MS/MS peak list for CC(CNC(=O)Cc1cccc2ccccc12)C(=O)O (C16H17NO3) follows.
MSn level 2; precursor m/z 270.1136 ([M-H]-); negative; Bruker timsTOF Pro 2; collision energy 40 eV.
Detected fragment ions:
>30%: m/z 102.056, 141.071
5-30%: m/z 73.029, 167.051
